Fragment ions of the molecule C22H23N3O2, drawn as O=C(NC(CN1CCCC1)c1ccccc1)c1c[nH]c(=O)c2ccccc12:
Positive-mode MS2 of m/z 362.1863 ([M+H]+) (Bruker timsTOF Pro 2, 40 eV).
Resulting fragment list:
DOMINANT (> 30 %)	172.0399,174.1282
INTERMEDIATE (5–30 %)	291.1131,120.0810
MINOR (≤ 5 %)	144.0448,105.0703,103.0546
CCS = 193.0
